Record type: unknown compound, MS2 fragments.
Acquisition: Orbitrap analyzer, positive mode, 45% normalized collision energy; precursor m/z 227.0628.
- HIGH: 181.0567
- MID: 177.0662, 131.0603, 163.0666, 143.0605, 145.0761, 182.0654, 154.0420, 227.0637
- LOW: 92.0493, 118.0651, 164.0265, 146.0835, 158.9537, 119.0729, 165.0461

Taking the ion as [M+H]+, the neutral mass is 227.0628 - 1.0073 = 226.0555 Da.
Exam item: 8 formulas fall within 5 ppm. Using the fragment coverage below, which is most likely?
C10H8F2N2O2 +0.6 ppm, 97%
C13H10N2S -4.2 ppm, 23%
C5H9ClF2N6 +4.4 ppm, 33%
m/z 181.0567 fits C10H8F2N2O2 (as C9H7F2N2+) and rules out C5H9ClF2N6.
best_formula=C10H8F2N2O2 ppm_error=+0.6 rdbe=7
Assign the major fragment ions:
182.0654 C9H8F2N2+, loss of CHO2
181.0567 C9H7F2N2+, loss of formic acid (or H2O + CO) (CH2O2)
163.0666 C9H8FN2+, loss of CHFO2
145.0761 C9H9N2+, loss of CF2O2
143.0605 C9H7N2+, loss of CH2F2O2
131.0603 C8H7N2+, loss of C2H2F2O2
Annotation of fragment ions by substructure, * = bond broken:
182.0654 *C(F)(F)c1nc2ccccc2n1C
181.0567 *C(F)(F)c1nc2ccccc2n1C
131.0603 *c1nc2ccccc2n1C
Identified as Cn1c(C(F)(F)C(=O)O)nc2ccccc21 (molecular formula C10H8F2N2O2).
Exact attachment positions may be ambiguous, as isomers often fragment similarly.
